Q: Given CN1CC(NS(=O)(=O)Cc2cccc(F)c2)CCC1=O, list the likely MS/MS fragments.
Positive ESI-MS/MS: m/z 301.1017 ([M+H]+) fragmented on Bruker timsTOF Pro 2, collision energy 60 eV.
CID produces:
large (>30%): 83.030 109.046 [C7H6F+]. medium (5-30%): 89.040.
Collision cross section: 163.1
